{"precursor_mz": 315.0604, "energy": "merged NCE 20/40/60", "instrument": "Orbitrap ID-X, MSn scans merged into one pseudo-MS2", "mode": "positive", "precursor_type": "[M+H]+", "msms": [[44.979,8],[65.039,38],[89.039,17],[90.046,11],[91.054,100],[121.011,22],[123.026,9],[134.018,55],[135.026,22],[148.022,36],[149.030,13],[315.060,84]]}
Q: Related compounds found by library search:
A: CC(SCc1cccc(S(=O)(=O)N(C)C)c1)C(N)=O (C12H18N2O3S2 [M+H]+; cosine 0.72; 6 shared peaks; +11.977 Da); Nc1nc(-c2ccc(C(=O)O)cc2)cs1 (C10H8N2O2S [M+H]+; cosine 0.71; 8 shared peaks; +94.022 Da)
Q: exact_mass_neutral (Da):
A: 314.0525
Q: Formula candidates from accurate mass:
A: C24H7F (-0.2 ppm), C9H11FN8S2 (-0.3 ppm), C16H11FN2O2S (+1.9 ppm), C11H7ClN10 (-4.0 ppm), C9H15ClN2O8 (+4.6 ppm); 41 CHNOPSFCl formulas within 5 ppm
Q: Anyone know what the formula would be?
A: C16H11FN2O2S
Q: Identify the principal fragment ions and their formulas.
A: 89.039 C7H5+
Q: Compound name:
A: NF-kappaBeta activator 1
Q: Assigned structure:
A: O=C(O)c1cccc(-c2csc(Nc3ccccc3F)n2)c1
